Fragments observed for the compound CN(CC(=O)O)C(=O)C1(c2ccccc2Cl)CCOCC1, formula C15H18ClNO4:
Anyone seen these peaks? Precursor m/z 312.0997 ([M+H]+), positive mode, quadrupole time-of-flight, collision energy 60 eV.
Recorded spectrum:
Abundant (over 30%)	125.016 [C7H6Cl+]
Less abundant (5 to 30%)	89.039 [C7H5+], 103.055 [C8H7+], 115.055 [C9H7+], 116.063 [C9H8+], 116.069, 129.070 [C10H9+], 130.078 [C10H10+], 139.031 [C8H8Cl+], 141.070 [C11H9+], 142.077 [C11H10+], 165.049 [C10H10Cl+]
Low abundance (up to 5%)	77.038 [C6H5+], 101.040 [C8H5+], 138.996, 151.032 [C9H8Cl+], 162.021
CCS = 240.6
